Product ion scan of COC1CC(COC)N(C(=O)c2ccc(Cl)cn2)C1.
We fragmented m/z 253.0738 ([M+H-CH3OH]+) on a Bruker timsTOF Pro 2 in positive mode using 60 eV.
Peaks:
STRONG: 76.017 [C5H2N+]; 111.995 [C5H3ClN+]; 127.018
MEDIUM: 113.004; 219.036
